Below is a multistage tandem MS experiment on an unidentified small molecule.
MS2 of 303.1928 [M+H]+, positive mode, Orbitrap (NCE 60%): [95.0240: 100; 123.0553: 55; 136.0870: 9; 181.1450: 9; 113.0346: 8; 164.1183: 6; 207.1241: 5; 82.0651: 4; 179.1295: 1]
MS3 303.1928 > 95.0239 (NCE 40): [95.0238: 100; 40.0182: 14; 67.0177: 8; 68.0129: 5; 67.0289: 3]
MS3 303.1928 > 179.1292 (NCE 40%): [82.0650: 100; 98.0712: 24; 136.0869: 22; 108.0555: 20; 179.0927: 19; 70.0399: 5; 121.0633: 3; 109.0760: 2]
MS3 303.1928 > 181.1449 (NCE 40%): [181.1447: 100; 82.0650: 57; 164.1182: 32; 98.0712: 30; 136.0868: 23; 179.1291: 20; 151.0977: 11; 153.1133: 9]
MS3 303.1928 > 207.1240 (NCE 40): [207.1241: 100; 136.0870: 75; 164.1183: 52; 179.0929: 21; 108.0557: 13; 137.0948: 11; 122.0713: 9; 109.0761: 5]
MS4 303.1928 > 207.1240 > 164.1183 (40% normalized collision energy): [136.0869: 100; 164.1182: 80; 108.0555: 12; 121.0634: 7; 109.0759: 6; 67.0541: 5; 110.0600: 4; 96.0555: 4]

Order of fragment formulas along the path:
C15H23N6O+ -(C11H20N4)-> C4H3N2O+
C15H23N6O+ -(C6H8N2O)-> C9H15N4+
C15H23N6O+ -(C6H6N2O)-> C9H17N4+
C15H23N6O+ -(C5H8N2)-> C10H15N4O+ -(CHNO)-> C9H14N3+
1. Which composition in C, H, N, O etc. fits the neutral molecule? C15H22N6O
2. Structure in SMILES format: C1CN(C(=O)c2ccnn2CC)CCC1c1nncn1CC
3. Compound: 1-(1-ETHYL-1H-PYRAZOLE-5-CARBONYL)-4-(4-ETHYL-4H-1,2,4-TRIAZOL-3-YL)PIPERIDINE
